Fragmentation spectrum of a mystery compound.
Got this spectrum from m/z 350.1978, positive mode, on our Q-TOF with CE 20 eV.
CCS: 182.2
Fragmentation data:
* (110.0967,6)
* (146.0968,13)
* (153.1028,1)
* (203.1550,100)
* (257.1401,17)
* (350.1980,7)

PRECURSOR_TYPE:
[M+H]+
Give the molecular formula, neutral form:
C20H23N5O
Can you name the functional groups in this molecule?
tertiary amine, aniline nitrogen, benzene ring, pyridine, piperidine
Structure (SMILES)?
CC(c1nc(-c2cccnc2)no1)N1CCC(Nc2ccccc2)CC1
